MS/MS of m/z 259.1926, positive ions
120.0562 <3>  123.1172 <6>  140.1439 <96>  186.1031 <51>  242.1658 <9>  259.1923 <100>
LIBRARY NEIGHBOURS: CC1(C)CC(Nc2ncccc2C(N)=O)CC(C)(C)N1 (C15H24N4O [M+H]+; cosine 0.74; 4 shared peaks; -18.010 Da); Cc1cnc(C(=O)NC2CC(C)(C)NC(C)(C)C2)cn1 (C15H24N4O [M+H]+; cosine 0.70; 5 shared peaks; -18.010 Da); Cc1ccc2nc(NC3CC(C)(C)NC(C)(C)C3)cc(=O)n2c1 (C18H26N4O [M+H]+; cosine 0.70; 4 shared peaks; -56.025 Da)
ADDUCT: [M+H]+
FORMULA: C15H22N4
NEUTRAL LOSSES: H3N (ammonia) to 242.1658
SMILES: CC1(C)CC(Nc2ncccc2C#N)CC(C)(C)N1
INSTRUMENT: Bruker timsTOF Pro 2
COLLISION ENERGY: 20 eV
CCS: 165.7
